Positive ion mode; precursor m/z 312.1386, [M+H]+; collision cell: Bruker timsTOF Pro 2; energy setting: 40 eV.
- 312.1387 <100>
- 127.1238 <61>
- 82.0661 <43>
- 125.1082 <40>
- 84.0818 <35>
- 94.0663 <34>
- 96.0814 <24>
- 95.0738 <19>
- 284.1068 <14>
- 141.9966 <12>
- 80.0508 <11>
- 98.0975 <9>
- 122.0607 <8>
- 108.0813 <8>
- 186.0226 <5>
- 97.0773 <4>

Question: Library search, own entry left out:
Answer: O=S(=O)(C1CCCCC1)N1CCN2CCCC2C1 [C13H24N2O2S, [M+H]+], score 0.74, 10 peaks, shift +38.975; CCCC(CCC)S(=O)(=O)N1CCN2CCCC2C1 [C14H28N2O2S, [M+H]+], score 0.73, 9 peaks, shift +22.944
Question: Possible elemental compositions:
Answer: C11H19F6NO2 (-2.2 ppm), C14H21N3O3S (+3.1 ppm), C14H21F4NS (-5.7 ppm), C9H19F2N7OS (-8.6 ppm); 33 CHNOPSFCl formulas within 10 ppm
Question: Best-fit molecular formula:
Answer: C14H21N3O3S
Question: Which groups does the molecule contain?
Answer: tertiary amine; sulfonamide; pyridine; pyrrolidine
Question: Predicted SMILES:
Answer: CCOc1ccncc1S(=O)(=O)N1CC2CN(C)CC2C1
